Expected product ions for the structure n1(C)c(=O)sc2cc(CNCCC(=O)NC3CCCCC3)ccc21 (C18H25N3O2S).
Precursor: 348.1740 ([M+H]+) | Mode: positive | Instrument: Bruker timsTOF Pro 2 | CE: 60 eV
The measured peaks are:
abundant (30-100%): 149.0305 [C8H7NS+]; 150.0379 [C8H8NS+]; 178.0330 [C9H8NOS+]. less abundant (5-30%): 123.0271; 148.0223 [C8H6NS+].
CCS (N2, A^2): 195.9
